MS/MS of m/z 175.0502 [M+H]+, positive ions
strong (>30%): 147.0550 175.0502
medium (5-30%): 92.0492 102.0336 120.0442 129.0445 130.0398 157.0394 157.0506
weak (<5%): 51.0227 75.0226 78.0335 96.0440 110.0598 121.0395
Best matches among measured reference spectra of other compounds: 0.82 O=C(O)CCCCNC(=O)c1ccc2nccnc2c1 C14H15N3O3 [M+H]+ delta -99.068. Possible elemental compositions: C9H6N2O2 (0.0 ppm), C6H10ClF3 (+3.5 ppm), C4H7ClN6 (+4.9 ppm). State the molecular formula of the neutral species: C9H6N2O2. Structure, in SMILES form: O=C(O)c1cccc2nccnc12. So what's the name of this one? quinoxaline-5-carboxylic acid. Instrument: Orbitrap ID-X. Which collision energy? merged NCE 20/45/60.
